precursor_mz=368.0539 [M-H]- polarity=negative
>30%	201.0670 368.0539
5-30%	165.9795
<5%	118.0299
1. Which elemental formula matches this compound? C18H15N3O2S2
2. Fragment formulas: 201.0670 C11H9N2O2-, 165.9795 C7H4NS2-
3. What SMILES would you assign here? O=C(NC1CC1)c1cccc(NC(=O)c2csc(-c3cccs3)n2)c1
4. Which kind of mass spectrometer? Bruker timsTOF Pro 2
5. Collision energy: 20 eV
6. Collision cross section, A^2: 197.5
